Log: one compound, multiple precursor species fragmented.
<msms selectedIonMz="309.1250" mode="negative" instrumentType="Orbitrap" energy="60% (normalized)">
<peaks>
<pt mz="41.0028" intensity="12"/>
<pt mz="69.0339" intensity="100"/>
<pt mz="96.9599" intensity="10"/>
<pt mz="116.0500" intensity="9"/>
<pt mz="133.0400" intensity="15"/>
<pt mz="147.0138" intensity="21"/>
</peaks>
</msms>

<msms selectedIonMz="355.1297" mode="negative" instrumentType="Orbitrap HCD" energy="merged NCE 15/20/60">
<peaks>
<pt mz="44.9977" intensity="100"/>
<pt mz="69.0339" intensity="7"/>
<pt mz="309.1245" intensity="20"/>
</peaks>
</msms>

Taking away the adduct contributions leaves 310.1323 from 309.1250 as [M-H]-; 310.1315 from 355.1297 as [M+HCOO]-.
FORMULA	C18H18N2O3
FRAGMENTS	from the [M+HCOO]- precursor, 309.1245 C18H17N2O3-, 69.0339 C4H5O-
SMILES	Cc1noc(C)c1CC(=O)NCc1ccc(-c2ccoc2)cc1
